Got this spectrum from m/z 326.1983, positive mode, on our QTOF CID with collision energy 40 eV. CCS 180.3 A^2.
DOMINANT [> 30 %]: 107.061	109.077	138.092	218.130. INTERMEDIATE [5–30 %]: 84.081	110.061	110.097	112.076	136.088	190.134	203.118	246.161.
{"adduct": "[M+H]+", "neutral_mass": "325.1903", "precursor_ion": "C18H24N5O+", "formula": "C18H23N5O", "rdbe": "10", "smiles": "Cc1ccc(NC(=O)C2CCN(C(C)c3ncccn3)CC2)nc1"}
